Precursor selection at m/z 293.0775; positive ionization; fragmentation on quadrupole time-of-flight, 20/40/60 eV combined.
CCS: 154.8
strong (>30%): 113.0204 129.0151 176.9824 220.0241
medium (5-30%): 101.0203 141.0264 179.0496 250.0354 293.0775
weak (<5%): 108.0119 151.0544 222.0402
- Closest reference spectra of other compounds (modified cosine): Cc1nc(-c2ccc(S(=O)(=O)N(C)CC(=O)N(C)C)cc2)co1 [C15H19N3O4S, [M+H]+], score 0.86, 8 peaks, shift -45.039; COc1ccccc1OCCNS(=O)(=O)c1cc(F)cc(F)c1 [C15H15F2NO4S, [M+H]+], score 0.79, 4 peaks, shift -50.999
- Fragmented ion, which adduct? [M+H]+
- what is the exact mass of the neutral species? 292.0693
- Candidate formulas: C10H13FN2O7 (-1.6 ppm), C11H14F2N2O3S (+3.1 ppm), C7H13F4N4O2P (-3.4 ppm), C7H13FN8S2 (+4.7 ppm), C19H13FS (-6.8 ppm); 58 CHNOPSFCl formulas within 10 ppm
- Molecular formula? C11H14F2N2O3S
- Identify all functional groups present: amide, sulfonamide, benzene ring, aryl fluoride
- Top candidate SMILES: CN(C)C(=O)CN(C)S(=O)(=O)c1c(F)cccc1F
